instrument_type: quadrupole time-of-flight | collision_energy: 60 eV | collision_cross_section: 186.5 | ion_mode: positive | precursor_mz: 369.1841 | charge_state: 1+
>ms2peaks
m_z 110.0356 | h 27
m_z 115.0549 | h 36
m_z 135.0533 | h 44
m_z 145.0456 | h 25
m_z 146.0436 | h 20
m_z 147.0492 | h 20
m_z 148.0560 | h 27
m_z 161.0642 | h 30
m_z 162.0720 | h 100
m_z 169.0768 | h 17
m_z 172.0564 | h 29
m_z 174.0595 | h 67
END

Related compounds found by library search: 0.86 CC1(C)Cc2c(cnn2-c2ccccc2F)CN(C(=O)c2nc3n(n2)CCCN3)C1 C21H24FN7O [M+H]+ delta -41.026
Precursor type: [M+H]+
Exact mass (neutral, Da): 368.1761
Formula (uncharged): C19H21FN6O
Note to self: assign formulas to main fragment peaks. 174.0595 C10H7FN2+; 172.0564 C11H7FN+; 110.0356 C4H4N3O+
Which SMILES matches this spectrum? Cn1cnc(C(=O)N2Cc3cnn(-c4ccc(F)cc4)c3CC(C)(C)C2)n1
